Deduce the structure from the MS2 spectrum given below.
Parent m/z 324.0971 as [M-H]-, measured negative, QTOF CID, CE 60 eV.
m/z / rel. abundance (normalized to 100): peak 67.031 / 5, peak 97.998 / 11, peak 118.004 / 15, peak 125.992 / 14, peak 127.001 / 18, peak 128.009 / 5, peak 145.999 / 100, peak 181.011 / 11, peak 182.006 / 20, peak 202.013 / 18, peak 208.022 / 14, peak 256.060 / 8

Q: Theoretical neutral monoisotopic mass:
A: 325.1038
Q: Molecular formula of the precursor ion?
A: C15H13F3N3O2-
Q: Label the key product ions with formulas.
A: 256.060 C12H9F3NO2-; 208.022 C10H4F2NO2-; 202.013 C8H3F3NO2-; 182.006 C8H2F2NO2-; 181.011 C9H3F2O2-; 145.999 C6HF3O-; 127.001 C6HF2O-; 67.031 C3H3N2-
Q: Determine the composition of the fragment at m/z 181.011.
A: C9H3F2O2-
Q: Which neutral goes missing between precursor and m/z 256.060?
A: C3H4N2
Q: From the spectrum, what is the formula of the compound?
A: C15H14F3N3O2
Q: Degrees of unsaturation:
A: 9
Q: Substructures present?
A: amide, phenol, benzene ring, piperidine, pyrazole, aryl fluoride
Q: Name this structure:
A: 2,3,6-trifluoro-5-[3-(1H-pyrazol-1-yl)piperidine-1-carbonyl]phenol
Q: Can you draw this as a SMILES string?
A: O=C(c1cc(F)c(F)c(O)c1F)N1CCCC(n2cccn2)C1
